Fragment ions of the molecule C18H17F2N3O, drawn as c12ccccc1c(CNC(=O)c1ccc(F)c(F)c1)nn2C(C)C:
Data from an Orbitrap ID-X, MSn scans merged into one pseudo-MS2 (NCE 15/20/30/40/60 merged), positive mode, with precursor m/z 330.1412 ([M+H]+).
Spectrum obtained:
strong (>30%): 131.0602 173.1073
medium (5-30%): 51.0229 77.0384 95.0490 104.0493 105.0446 234.0696 330.1409
weak (<5%): 53.0386 103.0541 166.0974 191.0273
